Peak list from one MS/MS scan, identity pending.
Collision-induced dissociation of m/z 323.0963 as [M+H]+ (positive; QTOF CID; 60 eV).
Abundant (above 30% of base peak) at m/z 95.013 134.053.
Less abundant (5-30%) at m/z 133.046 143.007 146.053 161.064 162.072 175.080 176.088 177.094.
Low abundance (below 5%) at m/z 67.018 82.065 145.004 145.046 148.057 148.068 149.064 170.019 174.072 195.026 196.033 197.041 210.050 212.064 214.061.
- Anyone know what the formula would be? C16H16ClFN2O2
- Annotated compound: N-[2-(4-chloro-3-fluorophenyl)-1-methylpyrrolidin-3-yl]furan-3-carboxamide
- Canonical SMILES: CN1CCC(NC(=O)c2ccoc2)C1c1ccc(Cl)c(F)c1
